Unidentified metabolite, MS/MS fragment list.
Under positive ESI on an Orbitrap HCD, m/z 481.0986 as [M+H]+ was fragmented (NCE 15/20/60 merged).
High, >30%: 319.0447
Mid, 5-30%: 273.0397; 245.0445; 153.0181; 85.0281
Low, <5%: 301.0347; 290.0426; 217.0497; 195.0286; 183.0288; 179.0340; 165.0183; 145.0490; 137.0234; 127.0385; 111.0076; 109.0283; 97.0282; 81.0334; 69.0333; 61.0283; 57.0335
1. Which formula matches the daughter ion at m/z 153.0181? C7H5O4+
2. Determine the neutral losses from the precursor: C6H10O5 (an anhydrohexose) to 319.0447
3. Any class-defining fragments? 153.0181 = flavonoid A-ring RDA ion (1,3A+)
4. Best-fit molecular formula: C21H20O13
5. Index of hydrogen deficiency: 12
6. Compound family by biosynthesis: Shikimates and Phenylpropanoids > Flavonoids > Flavonols
7. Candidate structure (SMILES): O=c1c(OC2OC(CO)C(O)C(O)C2O)c(-c2cc(O)c(O)c(O)c2)oc2cc(O)cc(O)c12
8. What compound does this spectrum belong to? myricetin-3-O-hexoside
